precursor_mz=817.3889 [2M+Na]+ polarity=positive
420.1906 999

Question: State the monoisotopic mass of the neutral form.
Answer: 397.2002
Question: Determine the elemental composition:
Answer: C22H27N3O4
Question: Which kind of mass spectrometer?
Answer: Bruker timsTOF Pro 2
Question: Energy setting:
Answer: 20/40/60 eV combined
Question: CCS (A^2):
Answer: 289.2
